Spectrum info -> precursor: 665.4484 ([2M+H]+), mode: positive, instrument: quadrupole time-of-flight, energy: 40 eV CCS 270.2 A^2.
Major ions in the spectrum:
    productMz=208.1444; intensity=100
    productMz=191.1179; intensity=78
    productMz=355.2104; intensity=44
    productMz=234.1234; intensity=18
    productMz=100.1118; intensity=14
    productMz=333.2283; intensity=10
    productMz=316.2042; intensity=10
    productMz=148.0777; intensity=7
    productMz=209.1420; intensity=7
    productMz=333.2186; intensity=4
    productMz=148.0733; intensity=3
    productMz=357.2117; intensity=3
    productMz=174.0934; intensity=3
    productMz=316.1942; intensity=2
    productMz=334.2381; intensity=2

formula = C18H28N4O2
groups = amide, primary amine, urea, benzene ring
smiles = CC(N)c1ccc(C(=O)NCCNC(=O)NC2CCCCC2)cc1
name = 4-(1-aminoethyl)-N-{2-[(cyclohexylcarbamoyl)amino]ethyl}benzamide
